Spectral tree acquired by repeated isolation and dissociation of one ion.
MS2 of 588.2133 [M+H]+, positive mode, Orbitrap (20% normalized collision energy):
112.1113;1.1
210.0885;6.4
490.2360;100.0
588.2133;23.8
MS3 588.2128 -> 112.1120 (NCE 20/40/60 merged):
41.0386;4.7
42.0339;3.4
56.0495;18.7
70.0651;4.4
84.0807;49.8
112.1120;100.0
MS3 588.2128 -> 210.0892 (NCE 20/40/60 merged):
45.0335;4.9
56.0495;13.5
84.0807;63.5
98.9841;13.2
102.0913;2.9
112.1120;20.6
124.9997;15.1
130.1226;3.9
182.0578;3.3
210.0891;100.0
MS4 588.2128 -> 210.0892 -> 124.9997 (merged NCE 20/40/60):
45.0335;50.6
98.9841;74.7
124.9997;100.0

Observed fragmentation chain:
C26H32FN7O6P+ -(C19H18FN6O6P)-> C7H14N+
C26H32FN7O6P+ -(C19H15FN6O2)-> C7H17NO4P+ -(C5H11N)-> C2H6O4P+
Q: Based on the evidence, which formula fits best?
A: C26H31FN7O6P
Q: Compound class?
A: Diazanaphthalenes / Benzodiazines
Q: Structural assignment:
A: CCN(CCCOc1ccc2c(Nc3cc(CC(=O)Nc4cccc(F)c4)[nH]n3)ncnc2c1)CCOP(=O)(O)O
Q: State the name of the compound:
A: Barasertib
